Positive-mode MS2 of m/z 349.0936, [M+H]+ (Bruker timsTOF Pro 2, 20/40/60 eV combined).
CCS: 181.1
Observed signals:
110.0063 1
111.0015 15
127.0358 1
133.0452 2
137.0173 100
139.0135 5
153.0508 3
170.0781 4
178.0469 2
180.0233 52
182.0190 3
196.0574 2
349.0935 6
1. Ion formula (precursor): C16H15F2N4OS+
2. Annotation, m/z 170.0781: C9H10F2N+
3. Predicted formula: C16H14F2N4OS
4. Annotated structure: O=C(NCc1cn2ccsc2n1)N1CCc2c(F)ccc(F)c2C1
